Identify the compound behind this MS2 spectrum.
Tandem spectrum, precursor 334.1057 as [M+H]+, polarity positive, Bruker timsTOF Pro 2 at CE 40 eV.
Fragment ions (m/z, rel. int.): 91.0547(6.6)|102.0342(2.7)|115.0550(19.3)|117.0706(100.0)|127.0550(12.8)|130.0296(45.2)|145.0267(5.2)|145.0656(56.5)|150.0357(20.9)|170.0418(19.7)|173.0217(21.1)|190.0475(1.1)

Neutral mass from [M+H]+: 334.1057 - 1.0073 = 333.0984 Da.
Formula: C18H14F3NO2, +2.3 ppm, RDBE 11 (one of 73 candidates at 10 ppm).
Proposed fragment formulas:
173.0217 C8H4F3O+, loss of C10H11NO
145.0267 C7H4F3+, loss of C11H11NO2
91.0547 C7H7+, loss of C11H8F3NO2
Structural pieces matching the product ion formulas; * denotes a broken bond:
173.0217 *C(=O)c1ccccc1C(F)(F)F
145.0267 *c1ccccc1C(F)(F)F
In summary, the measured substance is O=C(NCCc1cc2ccccc2o1)c1ccccc1C(F)(F)F, of composition C18H14F3NO2.
